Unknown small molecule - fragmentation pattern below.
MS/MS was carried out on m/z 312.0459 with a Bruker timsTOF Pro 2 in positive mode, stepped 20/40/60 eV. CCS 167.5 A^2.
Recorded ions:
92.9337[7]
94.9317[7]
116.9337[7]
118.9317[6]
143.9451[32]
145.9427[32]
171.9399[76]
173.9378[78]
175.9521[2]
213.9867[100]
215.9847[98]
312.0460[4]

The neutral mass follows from [M+H]+ as 312.0459 - 1.0073 = 311.0386 Da.
Elemental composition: C11H14BrN5O, +1.5 ppm, RDBE 7.
Breaking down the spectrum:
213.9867 C8H9BrNO+, loss of C3H6N4
171.9399 C5H3BrNO+, loss of C6H12N4
143.9451 C4H3BrN+, loss of C7H12N4O
Interpreted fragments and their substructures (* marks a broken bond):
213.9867 *C(=O)c1cc(Br)cn1C(C)C
171.9399 *C(=O)c1cc(Br)cn1*
143.9451 *c1cc(Br)cn1*
The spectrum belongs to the C11H14BrN5O compound Cc1nc(NC(=O)c2cc(Br)cn2C(C)C)n[nH]1.
